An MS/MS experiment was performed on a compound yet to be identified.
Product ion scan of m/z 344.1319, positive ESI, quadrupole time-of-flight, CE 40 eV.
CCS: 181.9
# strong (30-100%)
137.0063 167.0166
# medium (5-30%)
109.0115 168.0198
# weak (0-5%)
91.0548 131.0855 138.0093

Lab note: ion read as [M+H]+, so M = 344.1319 - 1.0073 = 343.1246 Da.
Of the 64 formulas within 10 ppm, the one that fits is C19H21NO3S (+1.2 ppm, RDBE 10).
Taking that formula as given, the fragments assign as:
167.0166 C8H7O2S+, loss of C11H15NO
137.0063 C7H5OS+, loss of C12H17NO2
109.0115 C6H5S+, loss of C13H17NO3
Here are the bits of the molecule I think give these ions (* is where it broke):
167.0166 *C(=O)c1cc2c(s1)CCOC2
137.0063 *c1cc2c(s1)CCOC2
Pretty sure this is O=C(c1cc2c(s1)CCOC2)N1CCC(CO)(c2ccccc2)C1 - formula checks out as C19H21NO3S.
Be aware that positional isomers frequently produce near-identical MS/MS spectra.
